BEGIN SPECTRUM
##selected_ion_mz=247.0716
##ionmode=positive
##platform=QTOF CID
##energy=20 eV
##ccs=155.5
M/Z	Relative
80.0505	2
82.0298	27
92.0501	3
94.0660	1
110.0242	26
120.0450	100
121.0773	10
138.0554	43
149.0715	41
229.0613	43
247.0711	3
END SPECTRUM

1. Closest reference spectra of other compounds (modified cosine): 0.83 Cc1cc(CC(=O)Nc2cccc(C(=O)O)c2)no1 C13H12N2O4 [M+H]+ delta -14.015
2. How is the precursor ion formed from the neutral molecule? [M+H]+
3. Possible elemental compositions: C12H10N2O4 (+1.1 ppm), C8H14F3O3P (+4.3 ppm), C10H15O5P (-5.6 ppm); 26 CHNOPSFCl formulas within 10 ppm
4. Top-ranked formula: C12H10N2O4
5. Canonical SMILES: C(=O)(O)c1ccc(NC(=O)Cc2ccon2)cc1
